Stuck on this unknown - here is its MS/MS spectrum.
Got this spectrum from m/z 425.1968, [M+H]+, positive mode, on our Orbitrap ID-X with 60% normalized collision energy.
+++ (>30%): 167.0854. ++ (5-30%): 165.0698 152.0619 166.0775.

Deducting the [M+H]+ adduct from the precursor gives 425.1968 - 1.0073 = 424.1895 Da.
For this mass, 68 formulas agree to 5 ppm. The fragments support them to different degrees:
C26H32OS2 +0.2 ppm, 100%
C26H24N4O2 -0.9 ppm, 100%
C25H28O6 +2.2 ppm, 100%
Fragment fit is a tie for C26H24N4O2 and C25H28O6. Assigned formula C26H24N4O2 (-0.9 ppm, RDBE 17).
Identify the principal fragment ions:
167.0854 C13H11+, loss of C13H14N4O2
166.0775 C13H10+, loss of C13H15N4O2
165.0698 C13H9+, loss of C13H16N4O2
The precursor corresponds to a C26H24N4O2 species with structure N1(C(c2ccccc2)c2ccccc2)CCN(C(=O)c2n[nH]c(=O)c3ccccc23)CC1.
